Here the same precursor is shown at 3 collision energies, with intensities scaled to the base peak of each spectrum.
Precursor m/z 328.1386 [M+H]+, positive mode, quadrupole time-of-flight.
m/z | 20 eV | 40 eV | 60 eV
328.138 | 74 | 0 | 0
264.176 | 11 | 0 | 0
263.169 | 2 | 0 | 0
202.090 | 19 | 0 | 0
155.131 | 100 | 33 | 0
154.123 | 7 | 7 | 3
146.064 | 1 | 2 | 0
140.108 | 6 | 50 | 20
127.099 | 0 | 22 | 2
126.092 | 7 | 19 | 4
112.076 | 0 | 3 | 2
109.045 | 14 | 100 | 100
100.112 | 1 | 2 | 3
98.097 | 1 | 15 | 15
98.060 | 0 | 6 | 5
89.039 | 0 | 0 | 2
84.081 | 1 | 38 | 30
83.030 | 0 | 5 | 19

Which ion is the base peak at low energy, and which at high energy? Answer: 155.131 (C9H17NO+) and 109.045 (C7H6F+), respectively.
Top-ranked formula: C16H22FNO3S
Assigned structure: CC1CCN(C(=O)C(C)S(=O)(=O)Cc2cccc(F)c2)CC1
